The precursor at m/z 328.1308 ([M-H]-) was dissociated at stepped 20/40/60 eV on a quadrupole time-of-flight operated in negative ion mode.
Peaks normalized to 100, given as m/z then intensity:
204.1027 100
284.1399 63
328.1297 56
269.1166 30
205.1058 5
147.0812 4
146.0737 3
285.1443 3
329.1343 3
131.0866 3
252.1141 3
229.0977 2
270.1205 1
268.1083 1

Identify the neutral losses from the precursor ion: CO2 (carbon dioxide) to 284.1399
Determine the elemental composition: C17H19N3O4
Inferred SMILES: COc1cc(C2(C(=O)Nc3ccn(CC(=O)O)n3)CC2)ccc1C
Q: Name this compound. 2-{3-[1-(3-methoxy-4-methylphenyl)cyclopropaneamido]-1H-pyrazol-1-yl}acetic acid
